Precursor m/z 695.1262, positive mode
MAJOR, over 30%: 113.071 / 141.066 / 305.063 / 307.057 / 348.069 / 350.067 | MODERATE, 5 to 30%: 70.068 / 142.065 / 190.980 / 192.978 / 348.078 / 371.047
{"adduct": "[2M+H]+", "formula": "C14H16Cl2FN3O2", "fragments": "141.066 C6H9N2O2+; 113.071 C5H9N2O+", "groups": "amide; urea; benzene ring; pyrrolidine; aryl fluoride; aryl chloride", "smiles": "CC(NC(=O)C1CCCN1C(N)=O)c1cc(Cl)cc(Cl)c1F", "instrument": "Bruker timsTOF Pro 2", "collision_energy": "stepped 20/40/60 eV"}
